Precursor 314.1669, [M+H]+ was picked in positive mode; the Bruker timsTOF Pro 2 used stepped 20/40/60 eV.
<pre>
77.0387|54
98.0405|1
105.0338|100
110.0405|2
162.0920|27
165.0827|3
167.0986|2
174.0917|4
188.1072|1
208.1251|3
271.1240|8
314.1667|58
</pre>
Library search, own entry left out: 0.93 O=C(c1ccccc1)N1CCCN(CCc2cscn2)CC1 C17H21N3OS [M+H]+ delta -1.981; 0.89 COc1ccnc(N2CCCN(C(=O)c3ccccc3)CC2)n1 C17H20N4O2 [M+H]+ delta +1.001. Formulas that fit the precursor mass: C10H22ClF2N7 (+0.9 ppm), C18H20FN3O (+1.9 ppm), C10H24FN5O3S (+3.9 ppm); 27 CHNOPSFCl formulas within 10 ppm. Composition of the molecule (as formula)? C18H20FN3O. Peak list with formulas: 271.1240 C16H16FN2O+; 174.0917 C11H12NO+; 162.0920 C10H12NO+; 105.0338 C7H5O+; 77.0387 C6H5+. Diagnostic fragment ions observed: 105.0338 = benzoyl; 77.0387 = phenyl. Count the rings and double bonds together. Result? 10. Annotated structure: O=C(c1ccccc1)N1CCCN(Cc2ccncc2F)CC1.
